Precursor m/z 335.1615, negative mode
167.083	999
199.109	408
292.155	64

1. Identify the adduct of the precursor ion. [M-H]-
2. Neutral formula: C17H24N2O5
3. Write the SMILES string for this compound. COC(=O)C1(C)CN(C(=O)NCc2ccc(O)c(OC)c2)CC1C
4. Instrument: Bruker timsTOF Pro 2
5. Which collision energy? 20 eV
6. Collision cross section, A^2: 185.5
